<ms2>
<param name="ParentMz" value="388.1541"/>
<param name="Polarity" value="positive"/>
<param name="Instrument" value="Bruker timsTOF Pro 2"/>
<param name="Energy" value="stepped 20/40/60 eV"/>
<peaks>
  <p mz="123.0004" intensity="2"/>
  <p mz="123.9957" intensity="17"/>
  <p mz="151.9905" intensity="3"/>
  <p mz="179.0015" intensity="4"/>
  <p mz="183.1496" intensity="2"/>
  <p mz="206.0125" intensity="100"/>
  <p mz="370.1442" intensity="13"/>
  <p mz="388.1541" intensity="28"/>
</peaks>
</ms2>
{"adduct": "[M+H]+", "neutral_mass": "387.1462", "candidate_formulas": "C19H22ClN5O2 (+1.6 ppm), C25H22FNS (+2.9 ppm), C14H24F3N3O4S (+7.4 ppm); 99 CHNOPSFCl formulas within 10 ppm", "formula": "C19H22ClN5O2", "smiles": "O=C(c1cc(Cl)ccc1-n1cncn1)N1CCCC(C(=O)N2CCCC2)C1"}
